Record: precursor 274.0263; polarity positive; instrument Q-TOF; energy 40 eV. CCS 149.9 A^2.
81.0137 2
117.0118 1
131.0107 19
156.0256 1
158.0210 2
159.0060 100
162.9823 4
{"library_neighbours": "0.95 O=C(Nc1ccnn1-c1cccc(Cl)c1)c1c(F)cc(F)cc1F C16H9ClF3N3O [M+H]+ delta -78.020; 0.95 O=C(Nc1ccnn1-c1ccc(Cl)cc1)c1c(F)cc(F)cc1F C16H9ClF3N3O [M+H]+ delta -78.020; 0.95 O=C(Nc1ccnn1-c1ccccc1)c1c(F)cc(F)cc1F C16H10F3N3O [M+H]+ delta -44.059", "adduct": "[M+H]+", "formula": "C10H6F3N3OS", "precursor_ion": "C10H7F3N3OS+", "fragments": "159.0060 C7H2F3O+; 131.0107 C6H2F3+", "name": "2,3,6-trifluoro-N-(3-methyl-1,2,4-thiadiazol-5-yl)benzamide", "smiles": "Cc1nsc(NC(=O)c2c(F)ccc(F)c2F)n1"}
